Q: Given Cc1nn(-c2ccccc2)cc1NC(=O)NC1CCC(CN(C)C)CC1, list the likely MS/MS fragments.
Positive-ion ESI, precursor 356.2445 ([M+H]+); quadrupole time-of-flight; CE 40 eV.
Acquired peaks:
peaks <- data.frame(mass_to_charge = c(81.0457, 95.0868, 104.0504, 112.1132, 130.0656, 138.0920, 140.1440, 157.0772, 172.0877, 174.1034, 183.1500, 200.0826, 217.1093, 311.1872),
  rel_int = c(3, 39, 2, 37, 3, 3, 10, 14, 10, 18, 17, 100, 10, 3),
  assignment = c("C4H5N2+", "C7H11+", "C7H6N+", "C7H14N+", NA, "C8H12NO+", "C9H18N+", "C10H9N2+", "C10H10N3+", "C10H12N3+", "C10H19N2O+", "C11H10N3O+", "C11H13N4O+", "C18H23N4O+"))
Collision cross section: 197.3
